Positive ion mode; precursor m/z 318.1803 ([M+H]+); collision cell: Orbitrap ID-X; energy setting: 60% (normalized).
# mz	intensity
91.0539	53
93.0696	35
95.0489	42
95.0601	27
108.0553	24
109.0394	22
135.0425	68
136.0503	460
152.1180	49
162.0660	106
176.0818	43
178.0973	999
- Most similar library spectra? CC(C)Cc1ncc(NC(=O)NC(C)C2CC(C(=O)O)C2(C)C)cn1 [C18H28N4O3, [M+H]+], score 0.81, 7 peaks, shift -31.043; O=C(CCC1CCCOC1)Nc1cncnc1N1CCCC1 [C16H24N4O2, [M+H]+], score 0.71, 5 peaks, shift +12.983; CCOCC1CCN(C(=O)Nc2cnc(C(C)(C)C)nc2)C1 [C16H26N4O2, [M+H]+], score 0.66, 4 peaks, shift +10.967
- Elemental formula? C17H23N3O3
- Moieties: carboxylic acid; amide; pyrimidine
- Give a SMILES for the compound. OC(=O)C1(C(=O)Nc2cnc(CC(C)C)nc2)CC2(CCC2)C1
